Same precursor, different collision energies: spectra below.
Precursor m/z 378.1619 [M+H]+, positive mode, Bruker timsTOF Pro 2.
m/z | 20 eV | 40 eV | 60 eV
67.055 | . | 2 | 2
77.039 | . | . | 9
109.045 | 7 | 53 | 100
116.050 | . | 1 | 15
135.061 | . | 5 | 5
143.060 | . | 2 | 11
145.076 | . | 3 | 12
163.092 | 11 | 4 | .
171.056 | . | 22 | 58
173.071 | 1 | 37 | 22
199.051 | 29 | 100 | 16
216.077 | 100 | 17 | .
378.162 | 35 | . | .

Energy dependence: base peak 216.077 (C11H10N3O2+) at low CE -> 109.045 (C7H6F+) at high CE.
Question: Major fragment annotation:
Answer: 216.077 C11H10N3O2+; 199.051 C11H7N2O2+; 173.071 C10H9N2O+; 163.092 C11H12F+; 145.076 C9H9N2+; 143.060 C9H7N2+; 116.050 C8H6N+; 109.045 C7H6F+
Question: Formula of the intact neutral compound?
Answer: C22H20FN3O2
Question: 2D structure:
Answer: O=C(NC1(Cc2cccc(F)c2)CCC1)c1cccc(Oc2cnccn2)c1
